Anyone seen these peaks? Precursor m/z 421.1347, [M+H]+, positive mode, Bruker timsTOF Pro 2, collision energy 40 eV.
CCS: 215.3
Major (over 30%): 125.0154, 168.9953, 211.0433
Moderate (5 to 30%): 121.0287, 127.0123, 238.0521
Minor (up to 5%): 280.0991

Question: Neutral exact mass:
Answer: 420.1274
Question: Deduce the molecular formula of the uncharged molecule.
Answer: C21H25ClN2O3S
Question: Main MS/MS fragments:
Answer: 238.0521 C11H12NO3S+; 211.0433 C10H11O3S+; 168.9953 C7H5O3S+; 125.0154 C7H6Cl+
Question: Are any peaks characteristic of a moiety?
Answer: 125.0154 = chlorobenzyl
Question: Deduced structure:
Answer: CC(C)S(=O)(=O)c1ccc(C(=O)N2CCN(Cc3cccc(Cl)c3)CC2)cc1
